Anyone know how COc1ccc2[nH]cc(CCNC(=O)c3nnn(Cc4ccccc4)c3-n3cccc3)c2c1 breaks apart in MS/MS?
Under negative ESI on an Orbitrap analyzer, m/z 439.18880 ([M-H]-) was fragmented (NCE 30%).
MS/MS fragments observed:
**dominant (above 30% of base peak)** 41.99800 [CNO-]; 66.03431 [C4H4N-]; 128.04991 [C9H6N-]; 160.05075; 171.05545; 199.08672 [C12H11N2O-]
**intermediate (5-30%)** 65.99777; 116.04995 [C8H6N-]; 185.07126 [C11H9N2O-]; 215.08154 [C12H11N2O2-]; 236.08203 [C14H10N3O-]; 238.09766; 273.10242; 299.11762; 329.11551 [C18H13N6O-]
